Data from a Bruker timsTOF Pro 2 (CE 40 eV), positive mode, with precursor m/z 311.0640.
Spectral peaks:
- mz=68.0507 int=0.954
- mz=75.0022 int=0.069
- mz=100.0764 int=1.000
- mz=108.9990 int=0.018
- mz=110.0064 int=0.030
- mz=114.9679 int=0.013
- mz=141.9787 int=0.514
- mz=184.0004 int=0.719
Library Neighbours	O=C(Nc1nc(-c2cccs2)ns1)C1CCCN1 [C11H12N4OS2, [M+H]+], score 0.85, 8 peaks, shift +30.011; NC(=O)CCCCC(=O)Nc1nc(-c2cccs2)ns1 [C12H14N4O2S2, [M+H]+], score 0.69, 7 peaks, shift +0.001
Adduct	[M+H]+
Neutral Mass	310.0558
Candidate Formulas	C12H14N4O2S2 (+2.9 ppm), C11H18O6S2 (+7.2 ppm), C9H15F4O5P (-8.4 ppm), C9H10N8O3S (-9.5 ppm); 81 CHNOPSFCl formulas within 10 ppm
Formula	C12H14N4O2S2
Precursor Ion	C12H15N4O2S2+
Smiles	N1CC(OC)CC1C(=O)Nc1nc(-c2cccs2)ns1
Name	(2R,4S)-4-methoxy-N-[3-(thiophen-2-yl)-1,2,4-thiadiazol-5-yl]pyrrolidine-2-carboxamide
